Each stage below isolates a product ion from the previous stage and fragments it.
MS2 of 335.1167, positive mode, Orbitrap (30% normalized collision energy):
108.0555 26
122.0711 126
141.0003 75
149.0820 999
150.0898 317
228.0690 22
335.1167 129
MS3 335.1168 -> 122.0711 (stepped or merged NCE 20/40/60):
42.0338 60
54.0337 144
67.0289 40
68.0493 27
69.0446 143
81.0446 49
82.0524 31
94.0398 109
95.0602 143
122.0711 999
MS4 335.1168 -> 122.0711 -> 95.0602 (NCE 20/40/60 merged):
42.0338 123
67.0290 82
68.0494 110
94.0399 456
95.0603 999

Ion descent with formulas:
C15H19N4O3S+ -(C9H11NO3S)-> C6H8N3+ -(CHN)-> C5H7N2+
adduct	[M+H]+
formula	C15H18N4O3S
smiles	CCOc1ccccc1S(=O)(=O)NCCn1ccn2nccc12
